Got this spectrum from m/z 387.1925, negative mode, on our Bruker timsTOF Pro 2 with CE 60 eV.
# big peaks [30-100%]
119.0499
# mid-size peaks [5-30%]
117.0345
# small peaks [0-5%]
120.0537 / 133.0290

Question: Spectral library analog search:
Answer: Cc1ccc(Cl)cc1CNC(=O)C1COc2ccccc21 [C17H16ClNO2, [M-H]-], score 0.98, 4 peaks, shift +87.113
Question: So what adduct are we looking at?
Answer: [M+HCOO]-
Question: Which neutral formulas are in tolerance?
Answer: C20H26N2O3 (-0.1 ppm), C15H26F4N2O2 (+3.7 ppm), C17H33ClF2S (-4.8 ppm), C14H28F2N2O5 (-6.8 ppm); 38 CHNOPSFCl formulas within 10 ppm
Question: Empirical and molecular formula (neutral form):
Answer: C20H26N2O3
Question: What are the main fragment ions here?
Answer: 119.0499 C8H7O-; 117.0345 C8H5O-
Question: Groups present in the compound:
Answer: amide; benzene ring
Question: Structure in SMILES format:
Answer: O=C(NCCCN(C(=O)C1CCC1)C1CC1)C1COc2ccccc21
